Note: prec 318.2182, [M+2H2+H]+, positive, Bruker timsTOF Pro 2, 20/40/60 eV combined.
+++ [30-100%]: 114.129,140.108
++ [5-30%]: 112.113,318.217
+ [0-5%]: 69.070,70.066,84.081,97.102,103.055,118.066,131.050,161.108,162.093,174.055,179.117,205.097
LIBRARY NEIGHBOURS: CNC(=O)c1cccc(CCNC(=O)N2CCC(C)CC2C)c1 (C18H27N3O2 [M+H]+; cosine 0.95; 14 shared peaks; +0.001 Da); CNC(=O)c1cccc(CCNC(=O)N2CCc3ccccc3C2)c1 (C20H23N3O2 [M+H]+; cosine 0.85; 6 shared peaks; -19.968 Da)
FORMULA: C18H23N3O2
FRAGMENTS: 140.108 C8H14NO+, 114.129 C7H16N+, 112.113 C7H14N+
SMILES: CC(N(C)C(=O)CCn1ncc(=O)c2ccccc21)C1(C)CC1
